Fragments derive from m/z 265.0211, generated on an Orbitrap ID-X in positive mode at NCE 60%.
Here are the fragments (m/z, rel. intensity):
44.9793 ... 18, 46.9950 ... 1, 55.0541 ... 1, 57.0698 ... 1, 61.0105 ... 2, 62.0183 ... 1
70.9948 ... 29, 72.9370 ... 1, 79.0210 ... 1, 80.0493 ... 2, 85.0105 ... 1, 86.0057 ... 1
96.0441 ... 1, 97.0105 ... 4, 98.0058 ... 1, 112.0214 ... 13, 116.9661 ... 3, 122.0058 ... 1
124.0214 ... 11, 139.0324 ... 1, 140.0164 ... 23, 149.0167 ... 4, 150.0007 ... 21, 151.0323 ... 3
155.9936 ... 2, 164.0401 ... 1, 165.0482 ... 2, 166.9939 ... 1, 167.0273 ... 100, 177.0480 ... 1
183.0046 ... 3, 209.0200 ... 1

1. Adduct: [M+H]+
2. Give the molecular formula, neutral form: C10H8N4OS2
3. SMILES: Cc1csc2c(=O)n(Cc3csnn3)cnc12
